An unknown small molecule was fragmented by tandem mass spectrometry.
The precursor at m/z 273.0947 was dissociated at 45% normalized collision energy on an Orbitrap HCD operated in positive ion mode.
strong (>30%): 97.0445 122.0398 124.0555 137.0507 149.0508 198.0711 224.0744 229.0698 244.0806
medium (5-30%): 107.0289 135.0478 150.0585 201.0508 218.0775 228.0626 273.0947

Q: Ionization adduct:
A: [M+H]+
Q: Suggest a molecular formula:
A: C14H10F2N4
Q: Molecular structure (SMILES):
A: Nc1c(-c2ccc(F)cc2)nnn1-c1ccccc1F
